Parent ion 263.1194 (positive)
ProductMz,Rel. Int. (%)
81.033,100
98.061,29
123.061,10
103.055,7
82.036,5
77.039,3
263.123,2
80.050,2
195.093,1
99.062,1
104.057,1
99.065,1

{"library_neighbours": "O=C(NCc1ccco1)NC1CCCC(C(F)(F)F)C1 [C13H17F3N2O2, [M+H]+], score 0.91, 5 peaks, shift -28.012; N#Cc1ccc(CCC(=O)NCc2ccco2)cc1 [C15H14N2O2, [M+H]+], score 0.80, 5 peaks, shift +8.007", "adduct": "[M+H]+", "formula": "C14H15FN2O2", "fragments": "123.061 C8H8F+; 98.061 C5H8NO+; 81.033 C5H5O+; 77.039 C6H5+", "diagnostic_ions": "77.039 = phenyl", "smiles": "O=C(NCCc1ccccc1F)NCc1ccco1", "instrument": "Bruker timsTOF Pro 2", "collision_energy": "stepped 20/40/60 eV", "ccs": "153.7"}
